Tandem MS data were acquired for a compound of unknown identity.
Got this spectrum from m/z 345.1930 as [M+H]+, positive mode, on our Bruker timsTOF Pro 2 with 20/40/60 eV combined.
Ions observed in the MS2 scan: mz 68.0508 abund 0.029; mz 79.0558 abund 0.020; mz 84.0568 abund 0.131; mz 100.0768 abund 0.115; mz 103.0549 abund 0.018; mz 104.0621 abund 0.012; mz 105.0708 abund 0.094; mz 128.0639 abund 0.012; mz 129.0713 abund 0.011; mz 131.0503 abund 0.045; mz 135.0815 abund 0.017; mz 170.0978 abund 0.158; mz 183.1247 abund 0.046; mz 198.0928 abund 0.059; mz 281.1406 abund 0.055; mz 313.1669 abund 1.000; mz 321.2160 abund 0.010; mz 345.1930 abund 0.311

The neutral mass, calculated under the [M+H]+ assumption, is 345.1930 - 1.0073 = 344.1857 Da.
10 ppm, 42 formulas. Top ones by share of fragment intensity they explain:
C11H24N10OS +0.6 ppm, 96%
C18H24N4O3 +2.6 ppm, 96%
C11H21FN10O2 +7.0 ppm, 96%
Coverage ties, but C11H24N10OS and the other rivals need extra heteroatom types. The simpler C18H24N4O3 is right (+2.6 ppm; RDBE 9).
Formulas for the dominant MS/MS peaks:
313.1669 C17H21N4O2+, loss of methanol (CH4O)
170.0978 C12H12N+, loss of C6H13N3O3
105.0708 C8H9+, loss of C10H16N4O3
100.0768 C5H10NO+, loss of C13H15N3O2
84.0568 C3H6N3+, loss of C15H19NO3
Annotation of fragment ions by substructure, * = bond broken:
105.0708 *Cc1cccc(C*)c1
100.0768 *C1CC(OC)CN1*
84.0568 *c1nncn1C
Compound: 1-[(2S,4R)-4-methoxy-2-(4-methyl-4H-1,2,4-triazol-3-yl)pyrrolidin-1-yl]-2-[3-(methoxymethyl)phenyl]ethan-1-one. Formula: C18H24N4O3. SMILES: COCc1cccc(CC(=O)N2CC(OC)CC2c2nncn2C)c1.
